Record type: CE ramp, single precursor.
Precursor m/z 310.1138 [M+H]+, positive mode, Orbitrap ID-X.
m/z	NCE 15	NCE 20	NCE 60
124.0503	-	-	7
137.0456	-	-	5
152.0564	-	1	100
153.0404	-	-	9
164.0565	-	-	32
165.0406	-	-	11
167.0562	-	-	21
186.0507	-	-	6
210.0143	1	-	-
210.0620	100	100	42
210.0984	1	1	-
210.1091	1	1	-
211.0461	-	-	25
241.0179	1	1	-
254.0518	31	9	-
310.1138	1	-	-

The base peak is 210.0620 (C7H8N5O3+) when the collision energy is low and 152.0564 (C5H6N5O+) when it is high.
Fragments	254.0518 C8H8N5O5+; 210.0620 C7H8N5O3+; 167.0562 C6H7N4O2+; 165.0406 C6H5N4O2+; 164.0565 C6H6N5O+; 152.0564 C5H6N5O+
Formula	C12H15N5O5
Smiles	CC(C)(C)OC(=O)Nc1nc(=O)c2ncn(CC(=O)O)c2[nH]1
